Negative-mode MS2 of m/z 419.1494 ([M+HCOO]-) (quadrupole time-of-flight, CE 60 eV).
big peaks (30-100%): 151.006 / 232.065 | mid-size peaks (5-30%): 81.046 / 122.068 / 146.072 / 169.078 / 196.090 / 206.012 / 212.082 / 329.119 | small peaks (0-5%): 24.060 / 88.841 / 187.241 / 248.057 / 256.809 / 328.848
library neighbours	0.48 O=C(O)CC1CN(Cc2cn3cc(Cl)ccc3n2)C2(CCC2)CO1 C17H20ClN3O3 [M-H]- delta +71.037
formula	C19H23ClN4O2
groups	amide; alcohol; aniline nitrogen; benzene ring; pyrimidine; aryl chloride
smiles	Cc1cc(C)nc(Nc2ccc(Cl)c(C(=O)NCCC3CC(O)C3)c2)n1
